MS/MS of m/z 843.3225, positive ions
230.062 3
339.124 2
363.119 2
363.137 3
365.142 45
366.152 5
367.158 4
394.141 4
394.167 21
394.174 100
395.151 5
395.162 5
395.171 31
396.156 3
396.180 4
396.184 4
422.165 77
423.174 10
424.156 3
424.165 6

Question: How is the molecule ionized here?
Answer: [2M+H]+
Question: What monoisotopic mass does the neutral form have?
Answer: 421.1572
Question: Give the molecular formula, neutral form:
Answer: C22H23N5O2S
Question: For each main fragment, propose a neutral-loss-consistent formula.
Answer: 422.165 C22H24N5O2S+
Question: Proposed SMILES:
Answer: CC(C)c1ccc(-c2nc(C(=O)Nc3ccc(N4CCNC(=O)C4)nc3)cs2)cc1
Question: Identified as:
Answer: N-[6-(3-oxopiperazin-1-yl)pyridin-3-yl]-2-[4-(propan-2-yl)phenyl]-1,3-thiazole-4-carboxamide
Question: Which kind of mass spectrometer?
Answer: Bruker timsTOF Pro 2
Question: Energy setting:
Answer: 60 eV
